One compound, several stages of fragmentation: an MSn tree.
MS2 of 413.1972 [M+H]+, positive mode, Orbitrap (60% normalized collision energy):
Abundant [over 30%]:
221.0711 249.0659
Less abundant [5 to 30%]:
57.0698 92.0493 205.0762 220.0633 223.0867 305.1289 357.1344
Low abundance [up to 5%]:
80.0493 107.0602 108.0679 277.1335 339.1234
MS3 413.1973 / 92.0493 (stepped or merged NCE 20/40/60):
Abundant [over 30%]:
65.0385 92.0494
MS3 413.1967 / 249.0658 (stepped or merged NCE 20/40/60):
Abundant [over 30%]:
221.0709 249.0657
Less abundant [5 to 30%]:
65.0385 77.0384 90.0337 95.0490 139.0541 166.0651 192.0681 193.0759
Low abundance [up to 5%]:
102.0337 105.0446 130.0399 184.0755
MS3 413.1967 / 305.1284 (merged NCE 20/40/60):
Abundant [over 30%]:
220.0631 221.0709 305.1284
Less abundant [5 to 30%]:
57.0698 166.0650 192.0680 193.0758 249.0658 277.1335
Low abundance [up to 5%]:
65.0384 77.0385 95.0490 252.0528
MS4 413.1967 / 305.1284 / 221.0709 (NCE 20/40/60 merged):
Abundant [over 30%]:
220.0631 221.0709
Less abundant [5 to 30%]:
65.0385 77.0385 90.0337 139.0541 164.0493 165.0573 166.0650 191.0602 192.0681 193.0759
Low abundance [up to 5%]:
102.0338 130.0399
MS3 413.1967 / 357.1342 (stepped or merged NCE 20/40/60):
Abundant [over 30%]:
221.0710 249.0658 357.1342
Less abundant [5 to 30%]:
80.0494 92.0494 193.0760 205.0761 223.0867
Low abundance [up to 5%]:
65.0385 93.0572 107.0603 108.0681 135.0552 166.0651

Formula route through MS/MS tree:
C25H25N4O2+, minus C19H19N3O2 gives C6H6N+
C25H25N4O2+, minus C10H16N2 gives C15H9N2O2+
C25H25N4O2+, minus C6H8N2 gives C19H17N2O2+, minus C5H8O gives C14H9N2O+
C25H25N4O2+, minus C4H8 gives C21H17N4O2+
formula	C25H24N4O2
smiles	CC(C)Cn1c(=O)c(-c2ccc(C(=O)NCc3ccncc3)cc2)nc2ccccc21
name	4-[4-(2-METHYLPROPYL)-3-OXO-3,4-DIHYDROQUINOXALIN-2-YL]-N-[(PYRIDIN-4-YL)METHYL]BENZAMIDE
